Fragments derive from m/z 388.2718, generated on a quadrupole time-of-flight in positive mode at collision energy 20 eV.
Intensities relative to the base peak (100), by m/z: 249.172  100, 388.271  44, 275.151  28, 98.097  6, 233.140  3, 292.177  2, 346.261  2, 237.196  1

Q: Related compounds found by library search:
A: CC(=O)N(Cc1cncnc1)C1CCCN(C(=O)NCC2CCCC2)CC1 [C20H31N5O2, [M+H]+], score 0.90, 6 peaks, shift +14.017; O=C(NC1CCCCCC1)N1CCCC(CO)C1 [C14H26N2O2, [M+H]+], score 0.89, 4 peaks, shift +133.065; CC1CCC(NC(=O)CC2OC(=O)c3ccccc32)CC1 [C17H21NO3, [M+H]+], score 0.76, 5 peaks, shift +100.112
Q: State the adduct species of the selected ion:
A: [M+H]+
Q: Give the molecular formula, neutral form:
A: C21H33N5O2
Q: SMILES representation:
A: CC(=O)N(Cc1cncnc1)C1CCCN(C(=O)NC2CCC(C)CC2)CC1
